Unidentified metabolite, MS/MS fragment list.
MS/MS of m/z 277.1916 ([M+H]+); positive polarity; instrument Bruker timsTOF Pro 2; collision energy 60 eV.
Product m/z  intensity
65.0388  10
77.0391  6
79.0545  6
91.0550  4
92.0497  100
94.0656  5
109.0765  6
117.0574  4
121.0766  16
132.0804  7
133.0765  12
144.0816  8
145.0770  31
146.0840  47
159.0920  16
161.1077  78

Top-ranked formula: C16H24N2O2. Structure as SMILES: Cc1ccnc(N2CCCC2C2COCCC2(C)O)c1.
